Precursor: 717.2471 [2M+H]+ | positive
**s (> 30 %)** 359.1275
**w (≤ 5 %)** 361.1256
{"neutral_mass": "358.1197", "formula": "C18H19ClN4O2", "instrument": "Bruker timsTOF Pro 2", "collision_energy": "20 eV", "ccs": "263.9"}
